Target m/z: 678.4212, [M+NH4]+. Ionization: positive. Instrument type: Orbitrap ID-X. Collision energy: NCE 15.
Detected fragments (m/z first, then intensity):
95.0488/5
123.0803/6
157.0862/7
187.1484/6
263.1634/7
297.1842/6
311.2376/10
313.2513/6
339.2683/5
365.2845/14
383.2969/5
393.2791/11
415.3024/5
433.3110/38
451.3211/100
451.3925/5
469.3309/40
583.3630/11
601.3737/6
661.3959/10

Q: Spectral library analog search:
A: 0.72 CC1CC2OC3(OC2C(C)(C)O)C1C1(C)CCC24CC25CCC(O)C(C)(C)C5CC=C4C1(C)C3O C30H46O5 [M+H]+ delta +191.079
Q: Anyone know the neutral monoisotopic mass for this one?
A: 660.3873
Q: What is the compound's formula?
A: C37H56O10
Q: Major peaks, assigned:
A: 583.3630 C35H51O7+; 469.3309 C30H45O4+; 451.3211 C30H43O3+; 433.3110 C30H41O2+; 365.2845 C26H37O+
Q: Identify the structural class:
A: Steroids and steroid derivatives / Cycloartanols and derivatives
Q: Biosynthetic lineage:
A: Terpenoids; Triterpenoids; Cycloartane triterpenoids
Q: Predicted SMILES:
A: C12C(C)CC3(OCC4(C)OC43)OC1CC1(C)C3CCC4C(C)(C)C(OC5OCC(O)C(O)C5O)CCC45CC35CC(OC(C)=O)C21C
Q: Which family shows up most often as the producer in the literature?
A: Ranunculaceae
